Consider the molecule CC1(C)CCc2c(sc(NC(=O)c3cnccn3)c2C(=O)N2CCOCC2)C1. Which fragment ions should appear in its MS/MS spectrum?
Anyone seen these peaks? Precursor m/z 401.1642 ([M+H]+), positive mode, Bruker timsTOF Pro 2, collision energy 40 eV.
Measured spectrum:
strong (>30%): 314.0965 [C16H16N3O2S+]
medium (5-30%): 88.0758 [C4H10NO+] 316.0947
weak (<5%): 79.0294 [C4H3N2+] 107.0245 [C5H3N2O+]
CCS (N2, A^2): 197.0
